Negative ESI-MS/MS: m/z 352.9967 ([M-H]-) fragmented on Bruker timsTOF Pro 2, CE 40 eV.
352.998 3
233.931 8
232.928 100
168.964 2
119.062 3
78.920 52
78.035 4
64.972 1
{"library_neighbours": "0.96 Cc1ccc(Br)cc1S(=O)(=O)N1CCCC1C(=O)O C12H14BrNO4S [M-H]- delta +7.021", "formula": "C14H15BrN2O2S", "diagnostic_ions": "78.920 = bromide", "smiles": "Cc1cc(Br)cc(S(=O)(=O)NC(C)c2ccncc2)c1"}
